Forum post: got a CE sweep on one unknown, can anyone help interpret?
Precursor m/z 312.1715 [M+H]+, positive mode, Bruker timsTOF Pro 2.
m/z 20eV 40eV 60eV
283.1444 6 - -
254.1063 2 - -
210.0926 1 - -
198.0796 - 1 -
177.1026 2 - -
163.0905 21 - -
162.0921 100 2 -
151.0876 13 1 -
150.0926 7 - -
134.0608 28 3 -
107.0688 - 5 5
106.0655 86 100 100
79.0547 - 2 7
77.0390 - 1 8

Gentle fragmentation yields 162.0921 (C10H12NO+) as the main ion, while stronger fragmentation makes 106.0655 (C7H8N+) the main ion.
Fragmentation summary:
162.0921 C10H12NO+; 151.0876 C8H11N2O+; 134.0608 C8H8NO+; 106.0655 C7H8N+
What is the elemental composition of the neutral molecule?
C18H21N3O2
Give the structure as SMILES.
CCNC(=O)c1ccc(CNC(=O)c2[nH]ccc2C2CC2)cc1
